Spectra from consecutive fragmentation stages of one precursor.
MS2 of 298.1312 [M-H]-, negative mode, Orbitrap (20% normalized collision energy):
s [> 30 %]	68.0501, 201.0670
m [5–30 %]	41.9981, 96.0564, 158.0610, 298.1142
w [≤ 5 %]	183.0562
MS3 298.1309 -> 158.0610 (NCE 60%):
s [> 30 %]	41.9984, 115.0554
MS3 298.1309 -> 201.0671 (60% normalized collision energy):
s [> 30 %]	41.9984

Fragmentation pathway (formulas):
C15H16N5O2- -(C5H8N4O)-> C10H8NO-
C15H16N5O2- -(C4H7N3)-> C11H9N2O2-
1. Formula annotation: C15H17N5O2
2. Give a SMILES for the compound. CCn1nncc1C(=O)N1Cc2ccccc2CC1C(N)=O
